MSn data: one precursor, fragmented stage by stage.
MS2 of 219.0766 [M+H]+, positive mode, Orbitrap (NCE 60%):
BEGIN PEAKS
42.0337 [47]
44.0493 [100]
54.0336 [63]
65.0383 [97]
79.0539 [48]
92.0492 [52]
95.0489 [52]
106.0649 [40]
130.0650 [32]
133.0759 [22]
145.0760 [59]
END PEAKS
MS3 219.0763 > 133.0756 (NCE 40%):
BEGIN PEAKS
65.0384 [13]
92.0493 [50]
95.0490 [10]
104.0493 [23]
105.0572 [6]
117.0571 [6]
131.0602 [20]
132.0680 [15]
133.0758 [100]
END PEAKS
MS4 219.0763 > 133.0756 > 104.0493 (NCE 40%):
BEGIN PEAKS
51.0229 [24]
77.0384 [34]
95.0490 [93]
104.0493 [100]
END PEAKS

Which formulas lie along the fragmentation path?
C11H11N2O3+ -(C3H2O3)-> C8H9N2+ -(CH3N)-> C7H6N+
Q: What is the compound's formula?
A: C11H10N2O3
Q: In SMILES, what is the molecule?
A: CC1=NN(c2ccc(C(=O)O)cc2)C(=O)C1
